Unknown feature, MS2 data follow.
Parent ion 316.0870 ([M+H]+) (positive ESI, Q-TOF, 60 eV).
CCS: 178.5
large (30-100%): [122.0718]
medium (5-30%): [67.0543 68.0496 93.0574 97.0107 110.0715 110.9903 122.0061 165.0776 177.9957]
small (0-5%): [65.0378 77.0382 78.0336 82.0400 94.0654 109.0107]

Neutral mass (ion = [M+H]+): 316.0870 - 1.0073 = 315.0797 Da.
Against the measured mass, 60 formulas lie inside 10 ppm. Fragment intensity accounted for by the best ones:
C14H13N5O2S +2.3 ppm, 100%
C9H14ClN9S +5.0 ppm, 100%
C11H11F2N5O4 +5.8 ppm, 100%
No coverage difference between C14H13N5O2S and C9H14ClN9S was observed; formula = C14H13N5O2S (+2.3 ppm, RDBE 11).
Product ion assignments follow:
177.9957 C8H4NO2S+, loss of C6H10N4
165.0776 C7H9N4O+, loss of C7H5NOS
122.0718 C6H8N3+, loss of C8H6N2O2S
122.0061 C6H4NS+, loss of C8H10N4O2
110.0715 C5H8N3+, loss of C9H6N2O2S
Interpreted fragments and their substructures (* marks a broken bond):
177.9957 *C(=O)c1cc(-c2cccs2)on1
165.0776 *C(=O)NCc1nnc2n1CCC2
122.0718 *Cc1nnc2n1CCC2
110.0715 *c1nnc2n1CCC2
Identified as n1nc(CNC(=O)c2cc(-c3cccs3)on2)n2c1CCC2 (molecular formula C14H13N5O2S).
